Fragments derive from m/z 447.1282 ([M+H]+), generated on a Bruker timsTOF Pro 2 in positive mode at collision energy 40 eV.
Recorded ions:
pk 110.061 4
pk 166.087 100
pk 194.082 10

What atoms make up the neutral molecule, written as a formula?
C22H27BrN2O3
Peak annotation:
194.082 C10H12NO3+; 166.087 C9H12NO2+; 110.061 C6H8NO+
Assigned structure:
Cc1ccn(CC(C)(O)C(=O)N2CCC(C)(c3ccc(Br)cc3)CC2)c(=O)c1
